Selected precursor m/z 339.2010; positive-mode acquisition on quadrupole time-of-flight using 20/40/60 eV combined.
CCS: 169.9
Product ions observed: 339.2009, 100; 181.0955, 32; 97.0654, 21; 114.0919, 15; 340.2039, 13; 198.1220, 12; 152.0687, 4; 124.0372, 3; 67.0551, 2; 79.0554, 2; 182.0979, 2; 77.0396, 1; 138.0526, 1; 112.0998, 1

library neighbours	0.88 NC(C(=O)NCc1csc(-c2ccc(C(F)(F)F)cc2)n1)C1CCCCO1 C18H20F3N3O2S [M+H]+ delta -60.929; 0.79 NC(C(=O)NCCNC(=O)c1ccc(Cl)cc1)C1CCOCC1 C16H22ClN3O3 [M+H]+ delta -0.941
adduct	[M+H]+
candidate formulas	C14H25F3N4O2 (+2.3 ppm), C17H24F2N4O (+5.6 ppm), C13H27FN4O5 (-8.4 ppm), C17H22N8 (-8.9 ppm); 30 CHNOPSFCl formulas within 10 ppm
formula	C14H25F3N4O2
groups	amide, primary amine, secondary amine, tertiary amine, piperazine, trifluoromethyl
smiles	NC(C(=O)NCC(N1CCNCC1)C(F)(F)F)C1CCOCC1
name	2-amino-2-(oxan-4-yl)-N-[3,3,3-trifluoro-2-(piperazin-1-yl)propyl]acetamide
